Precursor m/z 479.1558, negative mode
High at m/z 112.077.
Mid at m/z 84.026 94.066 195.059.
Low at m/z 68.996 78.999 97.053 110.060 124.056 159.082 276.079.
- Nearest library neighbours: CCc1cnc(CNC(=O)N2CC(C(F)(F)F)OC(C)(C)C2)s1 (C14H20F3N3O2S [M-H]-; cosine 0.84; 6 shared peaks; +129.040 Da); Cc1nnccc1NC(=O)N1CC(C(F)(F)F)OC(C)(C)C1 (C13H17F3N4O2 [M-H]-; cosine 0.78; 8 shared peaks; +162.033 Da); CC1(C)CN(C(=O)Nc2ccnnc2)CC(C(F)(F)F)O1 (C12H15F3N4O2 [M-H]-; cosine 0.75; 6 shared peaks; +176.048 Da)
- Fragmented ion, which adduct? [M+HCOO]-
- Monoisotopic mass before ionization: 434.1584
- Give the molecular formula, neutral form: C20H26ClF3N2O3
- What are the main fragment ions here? 112.077 C6H10NO-, 94.066 C6H8N-, 68.996 CF3-
- Which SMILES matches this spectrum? CC1(C)CN(C(=O)NCC2(c3cccc(Cl)c3)CCOCC2)CC(C(F)(F)F)O1
- Compound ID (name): N-{[4-(3-chlorophenyl)oxan-4-yl]methyl}-2,2-dimethyl-6-(trifluoromethyl)morpholine-4-carboxamide
- Instrument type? Bruker timsTOF Pro 2
- Energy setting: 60 eV
- CCS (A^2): 205.5
